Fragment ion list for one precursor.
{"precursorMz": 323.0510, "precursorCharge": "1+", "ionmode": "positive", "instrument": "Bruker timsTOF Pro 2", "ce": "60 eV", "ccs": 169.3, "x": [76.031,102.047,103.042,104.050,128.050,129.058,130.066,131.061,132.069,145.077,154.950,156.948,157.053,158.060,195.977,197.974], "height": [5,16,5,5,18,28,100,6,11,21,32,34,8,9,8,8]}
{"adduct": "[M+H]+", "neutral_mass": "322.0429", "precursor_ion": "C13H16BrN4O+", "fragments": "154.950 C6H4Br+; 76.031 C6H4+", "formula": "C13H15BrN4O", "rdbe": "8", "groups": "amide; benzene ring; aryl bromide", "smiles": "Cc1c(C(=O)NC(C)C)nnn1-c1cccc(Br)c1"}
